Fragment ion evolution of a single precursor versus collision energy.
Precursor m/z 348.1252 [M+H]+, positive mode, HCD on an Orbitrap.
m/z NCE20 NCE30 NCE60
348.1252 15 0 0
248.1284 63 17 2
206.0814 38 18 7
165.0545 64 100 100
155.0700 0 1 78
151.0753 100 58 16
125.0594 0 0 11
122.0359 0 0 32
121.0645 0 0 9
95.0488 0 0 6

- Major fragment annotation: 248.1284 C14H18NO3+, 206.0814 C11H12NO3+, 165.0545 C9H9O3+, 125.0594 C7H9O2+, 122.0359 C7H6O2+
- Best-fit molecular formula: C18H21NO4S
- Identify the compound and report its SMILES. COc1cc(OC)cc(C(=O)N2CCC(Oc3ccsc3)CC2)c1
